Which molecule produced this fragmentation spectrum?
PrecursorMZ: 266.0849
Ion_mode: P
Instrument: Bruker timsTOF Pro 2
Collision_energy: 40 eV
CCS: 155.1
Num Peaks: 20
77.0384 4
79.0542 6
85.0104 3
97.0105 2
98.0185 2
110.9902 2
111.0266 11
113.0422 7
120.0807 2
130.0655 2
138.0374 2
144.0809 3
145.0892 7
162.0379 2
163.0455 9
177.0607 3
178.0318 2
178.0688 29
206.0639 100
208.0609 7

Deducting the [M+H]+ adduct from the precursor gives 266.0849 - 1.0073 = 265.0776 Da.
The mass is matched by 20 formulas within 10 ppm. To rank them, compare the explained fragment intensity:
C13H15NO3S +1.4 ppm, 91%
C7H16N5O2PS +5.2 ppm, 77%
C7H14F3NO6 +1.1 ppm, 50%
C11H12FN5S -8.0 ppm, 44%
Consensus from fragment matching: C13H15NO3S (+1.4 ppm error, RDBE 7).
Annotated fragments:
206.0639 C11H12NOS+, loss of C2H4O2
178.0688 C10H12NS+, loss of C3H4O3
163.0455 C9H9NS+, loss of C4H7O3
Substructure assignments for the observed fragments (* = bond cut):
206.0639 *C(C)(C)c1nc(-c2ccco2)sc1C
Taken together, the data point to COC(=O)C(C)(C)c1nc(-c2ccco2)sc1C (C13H15NO3S).
